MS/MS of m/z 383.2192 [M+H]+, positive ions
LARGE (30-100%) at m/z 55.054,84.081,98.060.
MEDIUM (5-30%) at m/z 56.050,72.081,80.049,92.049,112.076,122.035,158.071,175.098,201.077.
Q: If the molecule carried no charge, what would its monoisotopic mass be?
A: 382.2117
Q: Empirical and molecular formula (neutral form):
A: C20H26N6O2
Q: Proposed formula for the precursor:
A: C20H27N6O2+
Q: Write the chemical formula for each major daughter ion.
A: 98.060 C5H8NO+; 84.081 C5H10N+; 55.054 C4H7+
Q: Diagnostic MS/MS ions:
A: 84.081 = tetrahydropyridinium (piperidine type)
Q: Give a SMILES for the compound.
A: O=C(Nc1cnn(Cc2ccncc2)c1)C1CCCN(C(=O)N2CCCC2)C1
Q: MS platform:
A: Orbitrap ID-X
Q: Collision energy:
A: NCE 60
